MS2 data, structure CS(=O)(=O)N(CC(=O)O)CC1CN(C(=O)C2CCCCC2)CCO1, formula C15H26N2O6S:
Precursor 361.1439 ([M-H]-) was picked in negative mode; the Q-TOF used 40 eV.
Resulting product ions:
63.963 98
78.986 414
93.996 29
108.013 58
127.076 57
168.103 112
170.118 203
173.093 72
283.167 999
Ion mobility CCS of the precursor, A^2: 180.3
